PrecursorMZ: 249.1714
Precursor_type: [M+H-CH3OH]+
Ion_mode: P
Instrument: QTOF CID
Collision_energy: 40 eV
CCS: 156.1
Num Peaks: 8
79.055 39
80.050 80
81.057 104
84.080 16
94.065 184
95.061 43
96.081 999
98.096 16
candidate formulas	C14H24N4O2 (+1.5 ppm), C13H29ClN2O2 (-5.1 ppm), C13H28O6 (+6.2 ppm); 6 CHNOPSFCl formulas within 10 ppm
formula	C14H24N4O2
smiles	COC(C(=O)N(C)C1CCN(C)CC1)c1cnn(C)c1
